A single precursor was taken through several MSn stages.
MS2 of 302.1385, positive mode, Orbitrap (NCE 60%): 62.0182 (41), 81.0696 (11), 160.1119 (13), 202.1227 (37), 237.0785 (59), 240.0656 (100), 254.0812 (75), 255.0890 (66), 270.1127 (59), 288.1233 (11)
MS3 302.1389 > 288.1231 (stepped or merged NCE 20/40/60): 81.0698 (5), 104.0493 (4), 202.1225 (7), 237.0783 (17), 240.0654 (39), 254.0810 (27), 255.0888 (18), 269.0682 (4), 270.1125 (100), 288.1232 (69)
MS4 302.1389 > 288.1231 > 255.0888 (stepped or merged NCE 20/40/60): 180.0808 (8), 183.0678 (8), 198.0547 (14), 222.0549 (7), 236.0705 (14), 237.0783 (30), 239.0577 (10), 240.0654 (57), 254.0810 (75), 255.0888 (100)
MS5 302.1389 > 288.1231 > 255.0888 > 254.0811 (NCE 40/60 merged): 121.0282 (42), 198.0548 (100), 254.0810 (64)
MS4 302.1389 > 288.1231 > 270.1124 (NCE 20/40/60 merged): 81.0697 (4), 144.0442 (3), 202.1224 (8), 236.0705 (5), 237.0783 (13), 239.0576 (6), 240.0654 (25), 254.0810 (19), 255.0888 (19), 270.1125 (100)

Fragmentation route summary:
C17H20NO4+ -(CH2)-> C16H18NO4+ -(CH5O)-> C15H13NO3+ -(H)-> C15H12NO3+
C17H20NO4+ -(CH2)-> C16H18NO4+ -(H2O)-> C16H16NO3+
- What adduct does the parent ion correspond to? [M+H]+
- Which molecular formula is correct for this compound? C17H19NO4
- Suggested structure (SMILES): COC(=O)c1c(O)cc(C(C)(C)C)n(-c2ccccc2)c1=O
